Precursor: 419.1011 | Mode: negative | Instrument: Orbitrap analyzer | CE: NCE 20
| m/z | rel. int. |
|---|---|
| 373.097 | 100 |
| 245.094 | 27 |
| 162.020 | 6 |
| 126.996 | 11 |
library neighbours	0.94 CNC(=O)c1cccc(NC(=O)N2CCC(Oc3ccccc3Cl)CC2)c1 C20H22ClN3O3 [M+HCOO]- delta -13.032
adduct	[M+HCOO]-
formula	C19H19ClN2O4
fragments	373.097 C19H18ClN2O4-, 245.094 C13H13N2O3-, 162.020 C8H4NO3-, 126.996 C6H4ClO-
groups	carboxylic acid, urea, benzene ring, piperidine, aryl chloride
smiles	O=C(O)c1cccc(NC(=O)N2CCC(Oc3ccccc3Cl)CC2)c1
